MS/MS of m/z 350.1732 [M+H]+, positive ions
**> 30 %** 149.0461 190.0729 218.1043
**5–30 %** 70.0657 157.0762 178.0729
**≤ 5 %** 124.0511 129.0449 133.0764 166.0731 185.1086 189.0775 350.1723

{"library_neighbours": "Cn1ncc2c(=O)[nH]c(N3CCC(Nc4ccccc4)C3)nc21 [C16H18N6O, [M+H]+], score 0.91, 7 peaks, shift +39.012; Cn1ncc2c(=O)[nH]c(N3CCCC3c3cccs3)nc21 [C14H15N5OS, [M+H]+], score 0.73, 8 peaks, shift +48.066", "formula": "C18H19N7O", "name": "3-[methyl(1-{1-methyl-4-oxo-1H,4H,5H-pyrazolo[3,4-d]pyrimidin-6-yl}pyrrolidin-3-yl)amino]benzonitrile", "smiles": "CN(c1cccc(C#N)c1)C1CCN(c2nc3c(cnn3C)c(=O)[nH]2)C1", "instrument": "Bruker timsTOF Pro 2", "collision_energy": "40 eV", "ccs": "176.2"}
